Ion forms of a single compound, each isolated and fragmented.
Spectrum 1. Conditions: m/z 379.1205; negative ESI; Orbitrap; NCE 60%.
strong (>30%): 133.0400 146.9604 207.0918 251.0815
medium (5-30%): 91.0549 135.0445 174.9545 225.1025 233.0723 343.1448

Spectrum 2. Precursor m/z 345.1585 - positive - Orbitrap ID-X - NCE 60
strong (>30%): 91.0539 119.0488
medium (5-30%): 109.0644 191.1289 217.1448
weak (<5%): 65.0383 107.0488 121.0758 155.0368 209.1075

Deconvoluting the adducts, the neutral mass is 344.1511 from 379.1205 as [M+Cl]-, 344.1512 from 345.1585 as [M+H]+.
- Formula: C22H20N2O2
- Which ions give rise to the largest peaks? from the [M+H]+ precursor, 121.0758 C7H9N2+; 119.0488 C8H7O+; 91.0539 C7H7+
- Canonical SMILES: Cc1ccccc1C(=O)Nc1ccccc1NC(=O)c1ccccc1C
